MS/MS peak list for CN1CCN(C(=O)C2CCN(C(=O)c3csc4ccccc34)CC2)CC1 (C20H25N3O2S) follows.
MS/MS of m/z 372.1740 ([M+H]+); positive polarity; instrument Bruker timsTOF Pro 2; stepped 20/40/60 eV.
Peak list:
{372.1758, 64} [C20H26N3O2S+]
{272.0745, 2} [C15H14NO2S+]
{161.0067, 100} [C9H5OS+]
{133.0117, 16} [C8H5S+]
{101.1082, 4} [C5H13N2+]
{89.0397, 7}
